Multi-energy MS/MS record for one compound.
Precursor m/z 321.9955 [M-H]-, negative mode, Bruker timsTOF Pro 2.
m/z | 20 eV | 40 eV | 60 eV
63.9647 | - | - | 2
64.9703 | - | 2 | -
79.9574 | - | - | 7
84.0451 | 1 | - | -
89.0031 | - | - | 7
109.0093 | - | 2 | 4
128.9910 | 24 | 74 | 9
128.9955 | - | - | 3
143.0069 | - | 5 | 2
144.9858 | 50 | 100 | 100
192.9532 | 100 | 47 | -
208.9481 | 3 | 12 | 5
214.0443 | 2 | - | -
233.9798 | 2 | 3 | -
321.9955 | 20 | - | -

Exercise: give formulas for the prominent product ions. 192.9532 C6H3ClFO2S-, 128.9910 C6H3ClF-. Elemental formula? C11H11ClFNO5S. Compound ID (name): 4-(3-chloro-5-fluorobenzenesulfonyl)morpholine-3-carboxylic acid. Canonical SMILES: O=C(O)C1COCCN1S(=O)(=O)c1cc(F)cc(Cl)c1.
